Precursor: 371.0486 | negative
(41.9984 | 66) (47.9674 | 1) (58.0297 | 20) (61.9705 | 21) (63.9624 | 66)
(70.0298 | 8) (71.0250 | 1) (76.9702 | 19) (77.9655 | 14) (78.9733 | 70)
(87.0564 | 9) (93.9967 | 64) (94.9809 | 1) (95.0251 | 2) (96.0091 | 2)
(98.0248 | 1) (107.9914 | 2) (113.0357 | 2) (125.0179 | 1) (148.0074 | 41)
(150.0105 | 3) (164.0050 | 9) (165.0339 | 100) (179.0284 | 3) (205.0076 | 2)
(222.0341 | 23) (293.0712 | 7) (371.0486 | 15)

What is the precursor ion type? [M-H]-. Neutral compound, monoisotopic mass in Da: 372.0562. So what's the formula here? C13H16N4O5S2. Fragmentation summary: 222.0341 C9H8N3O2S-, 165.0339 C4H9N2O3S-, 148.0074 C4H6NO3S-, 93.9967 CH4NO2S-, 78.9733 HNO2S-, 63.9624 O2S-, 61.9705 NOS-, 41.9984 CNO-. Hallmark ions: 41.9984 = cyanate. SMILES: CS(=O)(=O)NC(=O)CCNC(=O)CCc1nc(-c2ccsc2)no1. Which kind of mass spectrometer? Orbitrap ID-X, MSn scans merged into one pseudo-MS2. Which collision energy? stepped or merged NCE 20/30/40/60.
